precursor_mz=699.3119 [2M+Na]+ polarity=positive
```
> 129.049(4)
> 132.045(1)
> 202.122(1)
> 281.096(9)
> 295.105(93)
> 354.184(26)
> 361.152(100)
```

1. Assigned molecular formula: C20H22N2O3
2. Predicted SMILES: Cc1ccc(CCNC(=O)CN2C(=O)C3C4C=CC(C4)C3C2=O)cc1
3. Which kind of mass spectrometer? Bruker timsTOF Pro 2
4. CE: stepped 20/40/60 eV
5. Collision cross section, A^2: 261.2
